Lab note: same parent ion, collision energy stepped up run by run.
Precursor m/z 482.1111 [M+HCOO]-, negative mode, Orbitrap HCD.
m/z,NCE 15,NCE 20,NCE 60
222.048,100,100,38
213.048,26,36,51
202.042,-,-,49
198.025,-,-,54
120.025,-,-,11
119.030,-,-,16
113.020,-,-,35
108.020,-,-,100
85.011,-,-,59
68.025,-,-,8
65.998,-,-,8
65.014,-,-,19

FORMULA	C22H17F2N5OS
SMILES	CC(c1nc(-c2ccc(C#N)cc2)cs1)C(O)(Cn1cncn1)c1cc(F)ccc1F
NAME	Isavuconazole
